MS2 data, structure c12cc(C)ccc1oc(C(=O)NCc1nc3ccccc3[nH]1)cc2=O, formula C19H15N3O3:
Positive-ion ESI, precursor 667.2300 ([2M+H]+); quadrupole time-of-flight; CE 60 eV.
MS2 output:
131.0609 [100] / 161.0617 [13] / 204.0571 [6] / 204.0670 [3] / 334.1195 [34]
